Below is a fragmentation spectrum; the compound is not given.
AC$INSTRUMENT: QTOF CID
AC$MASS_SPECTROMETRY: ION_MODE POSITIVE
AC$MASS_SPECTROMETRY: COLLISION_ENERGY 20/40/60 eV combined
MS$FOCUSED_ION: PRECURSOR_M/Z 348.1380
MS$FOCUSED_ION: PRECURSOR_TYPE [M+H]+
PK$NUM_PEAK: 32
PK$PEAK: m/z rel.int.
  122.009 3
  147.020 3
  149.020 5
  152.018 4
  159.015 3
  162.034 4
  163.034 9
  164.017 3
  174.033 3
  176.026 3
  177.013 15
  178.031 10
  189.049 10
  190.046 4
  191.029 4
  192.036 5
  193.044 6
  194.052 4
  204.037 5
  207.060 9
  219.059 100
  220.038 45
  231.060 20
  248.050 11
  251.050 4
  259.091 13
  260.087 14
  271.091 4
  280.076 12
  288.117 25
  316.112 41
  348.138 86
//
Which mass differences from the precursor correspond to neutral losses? CH4O (methanol) to 316.112. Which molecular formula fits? C17H21N3O3S. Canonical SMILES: C1CCC12CCN2C(=O)c1sc2nc(COC)nc(OC)c2c1C.
